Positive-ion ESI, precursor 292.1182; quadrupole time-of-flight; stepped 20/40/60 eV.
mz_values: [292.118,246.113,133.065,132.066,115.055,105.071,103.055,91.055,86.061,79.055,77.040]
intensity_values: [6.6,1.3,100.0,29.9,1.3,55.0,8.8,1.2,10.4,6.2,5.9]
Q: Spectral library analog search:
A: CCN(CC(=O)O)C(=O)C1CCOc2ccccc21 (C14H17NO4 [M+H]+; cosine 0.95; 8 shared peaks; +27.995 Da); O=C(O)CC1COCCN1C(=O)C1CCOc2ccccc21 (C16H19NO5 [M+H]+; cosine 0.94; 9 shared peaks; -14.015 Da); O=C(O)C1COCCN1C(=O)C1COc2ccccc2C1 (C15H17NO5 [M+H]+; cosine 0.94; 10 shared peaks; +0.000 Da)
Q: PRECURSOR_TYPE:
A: [M+H]+
Q: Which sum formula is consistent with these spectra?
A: C15H17NO5
Q: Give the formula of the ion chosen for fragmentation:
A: C15H18NO5+
Q: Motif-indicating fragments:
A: 77.040 = phenyl
Q: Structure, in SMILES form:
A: O=C(O)C1COCCN1C(=O)C1CCOc2ccccc21
